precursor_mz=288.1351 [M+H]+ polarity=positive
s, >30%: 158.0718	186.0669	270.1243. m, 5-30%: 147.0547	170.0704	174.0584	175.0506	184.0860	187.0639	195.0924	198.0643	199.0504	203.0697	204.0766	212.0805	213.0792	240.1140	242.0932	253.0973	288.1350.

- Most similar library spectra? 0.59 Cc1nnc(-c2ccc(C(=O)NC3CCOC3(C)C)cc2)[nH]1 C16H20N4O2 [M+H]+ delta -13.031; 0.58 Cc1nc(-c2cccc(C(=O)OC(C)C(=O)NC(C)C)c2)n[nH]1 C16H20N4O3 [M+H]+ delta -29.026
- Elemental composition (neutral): C15H17N3O3
- Functional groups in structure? benzene ring, pyrazole
- Can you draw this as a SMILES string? Nc1[nH]nc(C2CCCOC2)c1-c1ccc2c(c1)OCO2
- Instrument: Bruker timsTOF Pro 2
- Collision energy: 40 eV
- CCS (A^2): 169.3
